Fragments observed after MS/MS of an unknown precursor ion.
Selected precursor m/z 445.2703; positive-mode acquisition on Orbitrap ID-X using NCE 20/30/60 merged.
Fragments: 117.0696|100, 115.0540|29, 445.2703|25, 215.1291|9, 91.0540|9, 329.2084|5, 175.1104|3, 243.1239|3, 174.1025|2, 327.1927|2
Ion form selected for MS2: [M+H]+. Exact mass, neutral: 444.2638. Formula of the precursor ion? C26H33N6O+. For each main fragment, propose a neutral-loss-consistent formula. 215.1291 C12H15N4+; 117.0696 C9H9+; 115.0540 C9H7+. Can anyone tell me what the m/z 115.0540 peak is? C9H7+. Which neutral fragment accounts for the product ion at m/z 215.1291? C14H18N2O. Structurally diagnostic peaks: 91.0540 = benzyl/tropylium. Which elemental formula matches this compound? C26H32N6O. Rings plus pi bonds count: 14. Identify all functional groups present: amide, tertiary amine, benzene ring, piperazine, pyrazole, pyrimidine. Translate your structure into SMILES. Cc1c(CC(=O)N2CCN(CC=Cc3ccccc3)CC2)c(C)nn1-c1nc(C)cc(C)n1.
